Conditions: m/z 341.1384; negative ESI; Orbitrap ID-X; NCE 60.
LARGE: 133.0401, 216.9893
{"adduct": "[M+Cl]-", "candidate_formulas": "C15H22N4O3 (-0.6 ppm), C10H23ClN8O (+2.2 ppm), C9H23N8O2P (+2.7 ppm), C10H22F4N4O2 (+3.6 ppm), C14H26O7 (+3.7 ppm); 8 CHNOPSFCl formulas within 5 ppm", "formula": "C15H22N4O3", "fragments": "133.0401 C7H5N2O-", "smiles": "CNC1(CNC(=O)Nc2cccc(NC(=O)OC)c2)CCC1"}
